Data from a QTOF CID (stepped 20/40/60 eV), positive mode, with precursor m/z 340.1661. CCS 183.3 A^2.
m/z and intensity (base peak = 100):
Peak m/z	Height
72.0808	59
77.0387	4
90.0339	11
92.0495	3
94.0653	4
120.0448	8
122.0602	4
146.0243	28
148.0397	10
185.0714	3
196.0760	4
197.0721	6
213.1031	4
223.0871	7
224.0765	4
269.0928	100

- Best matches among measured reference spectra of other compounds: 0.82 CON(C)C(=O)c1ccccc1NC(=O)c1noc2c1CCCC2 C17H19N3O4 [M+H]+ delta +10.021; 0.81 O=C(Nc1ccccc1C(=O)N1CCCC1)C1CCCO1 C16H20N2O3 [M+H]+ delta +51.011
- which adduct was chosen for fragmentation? [M+H]+
- What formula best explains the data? C19H21N3O3
- Write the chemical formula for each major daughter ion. 269.0928 C15H13N2O3+; 146.0243 C8H4NO2+; 72.0808 C4H10N+
- Molecular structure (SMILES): O=C(Nc1ccccc1C(=O)N1CCCC1)c1noc2c1CCCC2
- Name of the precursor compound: N-[2-(pyrrolidine-1-carbonyl)phenyl]-4,5,6,7-tetrahydro-1,2-benzoxazole-3-carboxamide
